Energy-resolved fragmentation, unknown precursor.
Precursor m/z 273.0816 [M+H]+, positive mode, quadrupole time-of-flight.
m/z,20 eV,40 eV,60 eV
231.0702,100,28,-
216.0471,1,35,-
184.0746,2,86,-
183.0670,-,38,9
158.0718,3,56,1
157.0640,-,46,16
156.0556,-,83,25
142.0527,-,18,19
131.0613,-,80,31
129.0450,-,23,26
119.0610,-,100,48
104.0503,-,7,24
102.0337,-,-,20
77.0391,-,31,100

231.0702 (C11H11N4S+) is most intense at low collision energy but is overtaken by 77.0391 (C6H5+) at high collision energy.
Q: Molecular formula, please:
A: C13H12N4OS
Q: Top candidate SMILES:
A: CSc1nn(-c2ccccc2)c(NC(C)=O)c1C#N
